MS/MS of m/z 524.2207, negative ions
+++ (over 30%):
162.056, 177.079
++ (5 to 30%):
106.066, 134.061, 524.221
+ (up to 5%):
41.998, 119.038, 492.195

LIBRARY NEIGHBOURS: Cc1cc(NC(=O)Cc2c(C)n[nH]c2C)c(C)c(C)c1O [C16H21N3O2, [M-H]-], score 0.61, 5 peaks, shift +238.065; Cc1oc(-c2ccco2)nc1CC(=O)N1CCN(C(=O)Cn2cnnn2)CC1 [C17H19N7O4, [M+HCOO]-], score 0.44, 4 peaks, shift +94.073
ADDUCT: [M-H]-
CANDIDATE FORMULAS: C30H36ClNO5 (-0.4 ppm), C29H28FN7O2 (-1.7 ppm), C22H33F2N9S2 (+2.2 ppm), C31H31N3O5 (+3.1 ppm), C28H41ClFNOS2 (-4.3 ppm); 157 CHNOPSFCl formulas within 5 ppm
FORMULA: C31H31N3O5
FRAGMENTS: 177.079 C10H11NO2-; 162.056 C9H8NO2-; 134.061 C8H8NO-; 119.038 C7H5NO-; 106.066 C7H8N-
RDBE: 18
CLASS: Diazanaphthalenes / Benzodiazines
SMILES: COc1ccc(C2Nc3ccccc3C(=O)N2Cc2ccco2)cc1COc1c(C)cc(NC(C)=O)cc1C
INSTRUMENT: Orbitrap ID-X, MSn scans merged into one pseudo-MS2
COLLISION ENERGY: stepped or merged NCE 20/30/40/60
